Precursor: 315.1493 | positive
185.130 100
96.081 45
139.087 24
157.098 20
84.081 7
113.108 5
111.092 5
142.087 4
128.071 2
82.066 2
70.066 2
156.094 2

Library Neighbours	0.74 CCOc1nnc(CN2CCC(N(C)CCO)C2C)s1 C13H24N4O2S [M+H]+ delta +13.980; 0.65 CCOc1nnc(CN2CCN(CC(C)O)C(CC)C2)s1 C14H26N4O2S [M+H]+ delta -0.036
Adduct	[M+H]+
Formula	C13H22N4O3S
Diagnostic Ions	84.081 = tetrahydropyridinium (piperidine type)
Rdbe	5
Smiles	CCOC(=O)NC1CCCN(Cc2nnc(OCC)s2)C1
Instrument	Bruker timsTOF Pro 2
Collision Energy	40 eV
Ccs	174.4
